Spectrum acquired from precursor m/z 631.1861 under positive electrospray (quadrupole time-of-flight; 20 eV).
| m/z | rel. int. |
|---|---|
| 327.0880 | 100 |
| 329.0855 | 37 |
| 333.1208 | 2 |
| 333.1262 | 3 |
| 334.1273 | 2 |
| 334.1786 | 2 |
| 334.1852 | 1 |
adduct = [2M+Na]+
formula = C16H17ClN2O2
precursor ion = C32H34Cl2N4NaO4+
